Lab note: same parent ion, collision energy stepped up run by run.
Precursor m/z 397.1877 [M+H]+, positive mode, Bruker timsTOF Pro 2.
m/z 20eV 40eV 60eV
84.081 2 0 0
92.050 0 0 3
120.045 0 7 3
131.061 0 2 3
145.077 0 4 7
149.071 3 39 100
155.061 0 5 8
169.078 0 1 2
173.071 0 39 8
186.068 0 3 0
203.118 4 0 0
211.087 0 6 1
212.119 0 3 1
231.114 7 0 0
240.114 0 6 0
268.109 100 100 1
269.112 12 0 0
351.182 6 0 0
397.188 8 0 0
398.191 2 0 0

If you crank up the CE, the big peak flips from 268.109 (C15H14N3O2+) to 149.071 (C8H9N2O+).
What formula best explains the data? C21H24N4O4
Which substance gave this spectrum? 1-[3-(5-cyclopropyl-1-methyl-1H-pyrazole-3-amido)benzoyl]piperidine-2-carboxylic acid
In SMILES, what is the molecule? Cn1nc(C(=O)Nc2cccc(C(=O)N3CCCCC3C(=O)O)c2)cc1C1CC1
